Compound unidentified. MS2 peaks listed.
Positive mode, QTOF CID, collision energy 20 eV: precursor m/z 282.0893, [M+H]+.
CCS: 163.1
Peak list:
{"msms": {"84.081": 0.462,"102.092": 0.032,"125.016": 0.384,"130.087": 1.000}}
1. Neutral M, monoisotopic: 281.0819
2. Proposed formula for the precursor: C14H17ClNO3+
3. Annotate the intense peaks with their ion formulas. 130.087 C6H12NO2+, 125.016 C7H6Cl+, 84.081 C5H10N+
4. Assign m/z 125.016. C7H6Cl+
5. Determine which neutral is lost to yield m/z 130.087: C8H5ClO
6. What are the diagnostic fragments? 125.016 = chlorobenzyl
7. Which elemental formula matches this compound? C14H16ClNO3
8. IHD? 7
9. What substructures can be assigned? carboxylic acid; amide; benzene ring; aryl chloride
10. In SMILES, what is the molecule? CC(C(=O)O)N(C(=O)Cc1ccc(Cl)cc1)C1CC1
